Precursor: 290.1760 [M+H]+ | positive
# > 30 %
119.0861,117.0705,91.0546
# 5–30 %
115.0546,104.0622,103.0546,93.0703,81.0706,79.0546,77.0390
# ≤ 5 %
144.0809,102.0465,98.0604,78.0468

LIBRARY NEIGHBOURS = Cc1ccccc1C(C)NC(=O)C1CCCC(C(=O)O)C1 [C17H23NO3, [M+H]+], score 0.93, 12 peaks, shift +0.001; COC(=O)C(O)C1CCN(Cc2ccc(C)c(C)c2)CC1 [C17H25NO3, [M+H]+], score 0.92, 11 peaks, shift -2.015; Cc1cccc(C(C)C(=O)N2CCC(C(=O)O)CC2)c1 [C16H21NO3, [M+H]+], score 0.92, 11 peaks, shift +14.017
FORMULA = C17H23NO3
FRAGMENTS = 119.0861 C9H11+; 117.0705 C9H9+; 115.0546 C9H7+; 104.0622 C8H8+; 103.0546 C8H7+; 91.0546 C7H7+; 81.0706 C6H9+; 77.0390 C6H5+
SMILES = Cc1ccccc1CCNC(=O)C1CCCC(C(=O)O)C1
INSTRUMENT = Bruker timsTOF Pro 2
COLLISION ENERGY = 60 eV
CCS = 167.8
